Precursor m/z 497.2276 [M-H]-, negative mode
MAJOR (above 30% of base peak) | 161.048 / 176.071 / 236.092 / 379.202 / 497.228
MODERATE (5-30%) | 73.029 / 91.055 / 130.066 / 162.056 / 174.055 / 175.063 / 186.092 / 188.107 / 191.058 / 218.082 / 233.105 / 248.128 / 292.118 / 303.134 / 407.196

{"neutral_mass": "498.2366", "formula": "C27H34N2O7", "fragments": "379.202 C23H27N2O3-; 176.071 C10H10NO2-; 161.048 C9H7NO2-", "class": "Amino acids, peptides, and analogues", "smiles": "CCOC(=O)C(CCc1ccccc1)NC(C)C(=O)N1Cc2cc(OC)c(OC)cc2CC1C(=O)O", "name": "Moexipril", "instrument": "Orbitrap ID-X", "collision_energy": "NCE 20/30/60 merged"}
